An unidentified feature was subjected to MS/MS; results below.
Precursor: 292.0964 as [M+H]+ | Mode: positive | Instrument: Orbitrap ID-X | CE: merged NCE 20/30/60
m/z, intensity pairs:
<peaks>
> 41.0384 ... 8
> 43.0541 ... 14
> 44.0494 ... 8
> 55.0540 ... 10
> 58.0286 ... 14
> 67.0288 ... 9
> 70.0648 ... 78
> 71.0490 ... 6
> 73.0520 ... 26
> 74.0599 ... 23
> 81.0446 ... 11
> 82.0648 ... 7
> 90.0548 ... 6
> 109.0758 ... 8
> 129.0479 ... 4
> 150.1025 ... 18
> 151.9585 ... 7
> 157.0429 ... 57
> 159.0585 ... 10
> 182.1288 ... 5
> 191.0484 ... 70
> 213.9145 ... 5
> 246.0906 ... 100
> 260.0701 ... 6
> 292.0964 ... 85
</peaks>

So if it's [M+H]+, the molecule itself is 292.0964 - 1.0073 = 291.0891 Da.
Within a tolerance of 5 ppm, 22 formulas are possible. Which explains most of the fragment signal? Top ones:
C10H17N3O5S +0.8 ppm, 98%
C9H15FN5O3P -1.8 ppm, 84%
C8H19FNO7P +2.8 ppm, 86%
Fragment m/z 67.0288 (C3H3N2+) is derivable from C10H17N3O5S only; C8H19FNO7P lacks the atoms for it.
Formula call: C10H17N3O5S | +0.8 ppm | RDBE 4
Product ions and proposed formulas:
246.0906 C9H16N3O3S+, loss of formic acid (or H2O + CO) (CH2O2)
157.0429 C6H9N2OS+, loss of C4H9NO4
74.0599 C3H8NO+, loss of C7H10N2O4S
73.0520 C3H7NO+, loss of C7H11N2O4S
43.0541 C3H7+, loss of C7H11N3O5S
Each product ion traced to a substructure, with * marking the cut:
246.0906 *C(COC)NS(=O)(=O)c1cnc(C(C)C)[nH]1
74.0599 *NC(*)COC
73.0520 *NC(*)COC
These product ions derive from O=S(=O)(NC(COC)C(=O)O)c1cnc(C(C)C)[nH]1, molecular formula C10H17N3O5S.
